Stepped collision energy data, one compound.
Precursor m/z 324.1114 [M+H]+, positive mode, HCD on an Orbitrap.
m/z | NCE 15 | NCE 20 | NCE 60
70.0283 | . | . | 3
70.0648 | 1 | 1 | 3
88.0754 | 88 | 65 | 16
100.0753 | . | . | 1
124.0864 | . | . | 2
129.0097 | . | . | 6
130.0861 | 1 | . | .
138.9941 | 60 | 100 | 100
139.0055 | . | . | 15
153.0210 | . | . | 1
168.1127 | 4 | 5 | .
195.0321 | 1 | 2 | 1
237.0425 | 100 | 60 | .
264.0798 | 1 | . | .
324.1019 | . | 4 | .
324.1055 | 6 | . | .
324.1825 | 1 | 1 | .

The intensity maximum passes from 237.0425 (C11H10ClN2O2+) at low energy to 138.9941 (C7H4ClO+) at high energy.
Base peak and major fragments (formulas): 237.0425 C11H10ClN2O2+; 138.9941 C7H4ClO+; 88.0754 C4H10NO+
Molecular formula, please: C15H18ClN3O3
Structure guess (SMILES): CC(CC(=O)N1CCOCC1)=NNC(=O)c1ccc(Cl)cc1
